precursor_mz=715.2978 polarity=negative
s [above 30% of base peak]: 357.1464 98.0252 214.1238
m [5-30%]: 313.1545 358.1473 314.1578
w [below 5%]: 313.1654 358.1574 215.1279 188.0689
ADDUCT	[2M-H]-
NEUTRAL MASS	358.1529
FORMULA	C19H22N2O5
FRAGMENTS	357.1464 C19H21N2O5-; 313.1545 C18H21N2O3-; 214.1238 C14H16NO-; 98.0252 C4H4NO2-
SMILES	C(=O)(O)C1(NC(=O)c2ccc(CN3C(=O)CCC3=O)cc2)CCCCC1
NAME	1-{4-[(2,5-dioxopyrrolidin-1-yl)methyl]benzamido}cyclohexane-1-carboxylic acid
INSTRUMENT	Bruker timsTOF Pro 2
COLLISION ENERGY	60 eV
CCS	256.8
